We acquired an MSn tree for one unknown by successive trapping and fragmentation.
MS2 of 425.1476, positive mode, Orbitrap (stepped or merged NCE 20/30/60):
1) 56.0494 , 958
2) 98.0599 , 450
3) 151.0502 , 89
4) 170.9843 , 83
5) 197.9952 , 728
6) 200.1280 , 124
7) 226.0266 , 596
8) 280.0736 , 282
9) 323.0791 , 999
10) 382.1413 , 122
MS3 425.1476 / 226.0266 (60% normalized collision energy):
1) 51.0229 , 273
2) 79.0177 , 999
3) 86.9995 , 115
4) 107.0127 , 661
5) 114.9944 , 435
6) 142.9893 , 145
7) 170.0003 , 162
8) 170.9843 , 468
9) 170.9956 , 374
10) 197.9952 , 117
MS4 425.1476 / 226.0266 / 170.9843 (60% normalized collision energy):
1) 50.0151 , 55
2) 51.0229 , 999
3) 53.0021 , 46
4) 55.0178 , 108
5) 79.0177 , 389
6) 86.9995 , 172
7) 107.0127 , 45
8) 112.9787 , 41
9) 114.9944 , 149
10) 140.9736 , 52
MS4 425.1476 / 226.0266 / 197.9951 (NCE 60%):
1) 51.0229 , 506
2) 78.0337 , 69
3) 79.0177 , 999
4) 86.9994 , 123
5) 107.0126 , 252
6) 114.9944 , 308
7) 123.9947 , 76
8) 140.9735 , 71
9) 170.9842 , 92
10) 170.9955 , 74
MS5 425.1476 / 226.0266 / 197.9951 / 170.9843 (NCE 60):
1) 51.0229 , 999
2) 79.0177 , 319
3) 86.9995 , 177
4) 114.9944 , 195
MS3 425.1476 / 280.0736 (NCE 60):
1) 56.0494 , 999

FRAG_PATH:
C20H26ClN2O6+, minus C10H17NO3 gives C10H9ClNO3+, minus C3H5N gives C7H4ClO3+
C20H26ClN2O6+, minus C10H17NO3 gives C10H9ClNO3+, minus C2H4 gives C8H5ClNO3+, minus CHN gives C7H4ClO3+
C20H26ClN2O6+, minus C6H11NO3 gives C14H15ClNO3+
Precursor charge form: [M+H]+. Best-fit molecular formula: C20H25ClN2O6. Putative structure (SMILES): C1(C)=C(C(=O)OCC2CCCO2)C(c2cc(Cl)c(O)c(OCC)c2)NC(=O)N1C.
